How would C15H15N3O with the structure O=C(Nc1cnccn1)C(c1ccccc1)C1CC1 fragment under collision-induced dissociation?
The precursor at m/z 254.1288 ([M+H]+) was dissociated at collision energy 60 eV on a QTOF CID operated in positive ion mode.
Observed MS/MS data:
tall [above 30% of base peak]: [91.055 [C7H7+]]
medium [5-30%]: [129.070 [C10H9+]	128.063 [C10H8+]	116.062 [C9H8+]	115.055 [C9H7+]	96.056 [C4H6N3+]	79.029 [C4H3N2+]]
short [below 5%]: [131.085 [C10H11+]	127.055 [C10H7+]	122.035 [C5H4N3O+]	103.055 [C8H7+]	69.046]
CCS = 163.8
